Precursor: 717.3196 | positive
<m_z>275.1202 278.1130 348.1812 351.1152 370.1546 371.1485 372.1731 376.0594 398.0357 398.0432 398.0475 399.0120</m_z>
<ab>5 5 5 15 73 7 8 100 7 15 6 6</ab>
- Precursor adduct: [2M+Na]+
- Molecule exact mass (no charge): 347.1645
- What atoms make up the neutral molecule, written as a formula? C18H22FN3O3
- MS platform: Bruker timsTOF Pro 2
- Collision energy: 20/40/60 eV combined
- Collision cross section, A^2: 273.4
